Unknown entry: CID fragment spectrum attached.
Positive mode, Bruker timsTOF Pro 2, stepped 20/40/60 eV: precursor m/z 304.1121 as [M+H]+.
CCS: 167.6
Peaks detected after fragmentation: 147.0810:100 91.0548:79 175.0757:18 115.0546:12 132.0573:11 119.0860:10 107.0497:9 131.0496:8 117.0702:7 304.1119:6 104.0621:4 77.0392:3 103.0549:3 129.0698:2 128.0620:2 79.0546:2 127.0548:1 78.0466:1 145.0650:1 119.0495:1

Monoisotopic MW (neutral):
303.1041
Which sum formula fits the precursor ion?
C15H18N3O2S+
Which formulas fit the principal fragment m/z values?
175.0757 C11H11O2+; 147.0810 C10H11O+; 131.0496 C9H7O+; 119.0860 C9H11+; 117.0702 C9H9+; 115.0546 C9H7+; 107.0497 C7H7O+; 91.0548 C7H7+
Interpret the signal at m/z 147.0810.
C10H11O+
Which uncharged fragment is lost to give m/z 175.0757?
C4H7N3S
Diagnostic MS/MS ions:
77.0392 = phenyl
Elemental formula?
C15H17N3O2S
Rings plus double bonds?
9
Anyone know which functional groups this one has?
amide, methoxy, benzene ring
Predicted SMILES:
COc1ccccc1C1(C(=O)N(C)c2nnc(C)s2)CC1
Identify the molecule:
1-(2-methoxyphenyl)-N-methyl-N-(5-methyl-1,3,4-thiadiazol-2-yl)cyclopropane-1-carboxamide
